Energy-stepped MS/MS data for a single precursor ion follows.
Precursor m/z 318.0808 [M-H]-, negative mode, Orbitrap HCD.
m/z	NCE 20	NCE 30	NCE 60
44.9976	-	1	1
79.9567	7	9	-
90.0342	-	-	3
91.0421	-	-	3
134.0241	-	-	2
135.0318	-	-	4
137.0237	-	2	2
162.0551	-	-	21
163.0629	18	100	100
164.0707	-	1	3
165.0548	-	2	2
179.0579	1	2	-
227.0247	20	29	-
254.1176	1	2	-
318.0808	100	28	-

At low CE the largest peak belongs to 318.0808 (C16H16NO4S-); by high CE, 163.0629 (C9H9NO2-) is largest.
FRAGMENTS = 227.0247 C9H9NO4S-; 163.0629 C9H9NO2-; 162.0551 C9H8NO2-
FORMULA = C16H17NO4S
NAME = ethyl 3-[(benzylsulfonyl)amino]benzoate
SMILES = CCOC(=O)c1cccc(NS(=O)(=O)Cc2ccccc2)c1
